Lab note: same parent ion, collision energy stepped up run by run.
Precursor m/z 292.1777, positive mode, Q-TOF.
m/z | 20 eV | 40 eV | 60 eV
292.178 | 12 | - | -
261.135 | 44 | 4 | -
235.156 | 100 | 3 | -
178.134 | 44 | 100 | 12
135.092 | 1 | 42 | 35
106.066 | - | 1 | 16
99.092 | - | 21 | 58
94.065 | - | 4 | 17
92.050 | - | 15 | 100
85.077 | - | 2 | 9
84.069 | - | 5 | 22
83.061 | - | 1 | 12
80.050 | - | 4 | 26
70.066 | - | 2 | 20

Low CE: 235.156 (C12H19N4O+) most intense. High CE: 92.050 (C6H6N+) most intense.
Adduct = [M+H]+
Formula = C14H21N5O2
Name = 3-methyl-1-(2-oxo-2-{4-[(pyridin-2-yl)methyl]piperazin-1-yl}ethyl)urea
Smiles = CNC(=O)NCC(=O)N1CCN(Cc2ccccn2)CC1
